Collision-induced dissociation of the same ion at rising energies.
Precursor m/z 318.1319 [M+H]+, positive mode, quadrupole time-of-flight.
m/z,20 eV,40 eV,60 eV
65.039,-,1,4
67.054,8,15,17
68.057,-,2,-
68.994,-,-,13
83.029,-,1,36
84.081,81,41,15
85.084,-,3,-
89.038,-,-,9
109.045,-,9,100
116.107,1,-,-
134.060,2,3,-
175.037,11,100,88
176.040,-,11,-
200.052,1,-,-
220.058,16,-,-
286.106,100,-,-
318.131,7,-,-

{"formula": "C15H18F3NO3", "smiles": "COCC1CCC1NC(=O)Cc1cccc(OC(F)(F)F)c1"}
